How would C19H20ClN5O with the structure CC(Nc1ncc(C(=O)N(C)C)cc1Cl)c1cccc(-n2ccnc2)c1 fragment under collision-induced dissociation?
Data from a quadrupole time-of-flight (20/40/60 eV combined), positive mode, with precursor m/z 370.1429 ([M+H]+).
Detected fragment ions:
99.995	13
117.068	3
127.006	28
155.001	100
156.069	4
169.076	2
171.092	56
325.086	42
370.144	68
Collision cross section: 183.3
